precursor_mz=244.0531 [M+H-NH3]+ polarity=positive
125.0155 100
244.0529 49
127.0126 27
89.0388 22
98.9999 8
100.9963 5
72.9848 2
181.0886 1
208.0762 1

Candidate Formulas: C14H13ClN2O (+2.8 ppm), C7H15F2N2O4P (-5.3 ppm), C8H14F2O7 (+6.2 ppm); 30 CHNOPSFCl formulas within 10 ppm
Formula: C14H13ClN2O
Fragments: 125.0155 C7H6Cl+, 89.0388 C7H5+
Groups: amide, aniline nitrogen, benzene ring, aryl chloride
Smiles: NC(=O)c1ccc(NCc2ccc(Cl)cc2)cc1
Instrument: Bruker timsTOF Pro 2
Collision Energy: stepped 20/40/60 eV
Ccs: 155.5
